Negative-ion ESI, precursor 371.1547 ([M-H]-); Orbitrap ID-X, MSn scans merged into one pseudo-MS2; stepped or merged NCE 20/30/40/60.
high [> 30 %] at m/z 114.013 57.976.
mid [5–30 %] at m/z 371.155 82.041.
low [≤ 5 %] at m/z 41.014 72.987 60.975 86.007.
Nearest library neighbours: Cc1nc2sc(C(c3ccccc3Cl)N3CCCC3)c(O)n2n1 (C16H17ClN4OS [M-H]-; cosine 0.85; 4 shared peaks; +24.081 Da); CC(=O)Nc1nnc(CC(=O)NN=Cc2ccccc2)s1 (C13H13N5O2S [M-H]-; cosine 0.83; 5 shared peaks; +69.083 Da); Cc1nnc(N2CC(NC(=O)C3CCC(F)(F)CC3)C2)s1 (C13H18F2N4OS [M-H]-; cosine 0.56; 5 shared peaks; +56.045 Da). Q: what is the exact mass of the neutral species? 372.1620. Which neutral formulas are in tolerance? C19H24N4O2S (-0.1 ppm), C14H25ClN8S (+2.2 ppm), C13H30Cl2N6S (-2.7 ppm), C14H19F3N8O (-3.8 ppm); 40 CHNOPSFCl formulas within 5 ppm. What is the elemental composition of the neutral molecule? C19H24N4O2S. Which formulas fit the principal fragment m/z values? 114.013 C3H4N3S-. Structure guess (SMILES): Cc1cccc(C(c2sc3nc(C)nn3c2O)N2CC(C)OC(C)C2)c1.
